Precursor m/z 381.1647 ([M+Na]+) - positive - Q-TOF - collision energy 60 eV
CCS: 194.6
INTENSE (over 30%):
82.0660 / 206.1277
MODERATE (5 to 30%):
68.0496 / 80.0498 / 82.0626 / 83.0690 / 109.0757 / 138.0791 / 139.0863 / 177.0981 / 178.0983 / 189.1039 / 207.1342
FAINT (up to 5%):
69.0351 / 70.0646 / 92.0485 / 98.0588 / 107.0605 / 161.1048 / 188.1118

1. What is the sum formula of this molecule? C17H22N6O3
2. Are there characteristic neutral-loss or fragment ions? 70.0646 = pyrrolinium (proline/pyrrolidine immonium)
3. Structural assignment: CCc1cc(O)nc(CN2CCCC2c2nc(C(=O)NC3CC3)no2)n1
